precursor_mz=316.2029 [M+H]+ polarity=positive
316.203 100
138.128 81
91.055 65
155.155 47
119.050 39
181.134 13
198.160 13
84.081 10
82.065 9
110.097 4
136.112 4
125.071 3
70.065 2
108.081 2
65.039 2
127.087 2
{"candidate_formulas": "C15H26FN3O3 (-0.6 ppm), C16H30NO3P (-2.2 ppm), C18H25N3O2 (+3.0 ppm), C13H26ClN7 (+5.7 ppm), C15H26F5N (-9.3 ppm); 19 CHNOPSFCl formulas within 10 ppm", "formula": "C18H25N3O2", "diagnostic_ions": "91.055 = benzyl/tropylium, 84.081 = tetrahydropyridinium (piperidine type)", "smiles": "C=C(C)CN1CCC(NC(=O)NC2COc3ccccc32)CC1", "name": "3-(2,3-dihydro-1-benzofuran-3-yl)-1-[1-(2-methylprop-2-en-1-yl)piperidin-4-yl]urea", "instrument": "Bruker timsTOF Pro 2", "collision_energy": "stepped 20/40/60 eV", "ccs": "175.5"}
